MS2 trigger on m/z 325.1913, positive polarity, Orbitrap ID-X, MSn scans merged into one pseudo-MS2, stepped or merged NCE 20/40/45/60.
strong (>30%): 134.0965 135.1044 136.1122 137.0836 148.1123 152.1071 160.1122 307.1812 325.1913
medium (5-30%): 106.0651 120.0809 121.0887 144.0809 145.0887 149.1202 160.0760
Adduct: [M]+
Formula: C20H25N2O2+
Fragments: 160.1122 C11H14N+, 152.1071 C9H14NO+, 134.0965 C9H12N+
Np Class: Alkaloids; Tryptophan alkaloids
Smiles: CC=C1C[N+]2(C)C3CC1C(CO)C2Cc1c3[nH]c2ccc(O)cc12
Name: Spegatrine
Main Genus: Rauvolfia
